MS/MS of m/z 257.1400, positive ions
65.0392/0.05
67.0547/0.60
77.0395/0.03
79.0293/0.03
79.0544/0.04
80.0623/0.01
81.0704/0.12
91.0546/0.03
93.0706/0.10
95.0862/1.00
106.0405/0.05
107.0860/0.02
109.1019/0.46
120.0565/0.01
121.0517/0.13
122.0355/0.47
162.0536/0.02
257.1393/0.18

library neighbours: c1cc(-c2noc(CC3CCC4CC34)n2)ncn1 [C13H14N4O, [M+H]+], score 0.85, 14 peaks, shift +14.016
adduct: [M+H]+
formula: C14H16N4O
precursor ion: C14H17N4O+
rdbe: 9
smiles: C1C2CCC(C2)C1Cc1nc(-c2cnccn2)no1
instrument: Bruker timsTOF Pro 2
collision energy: 40 eV
ccs: 164.2
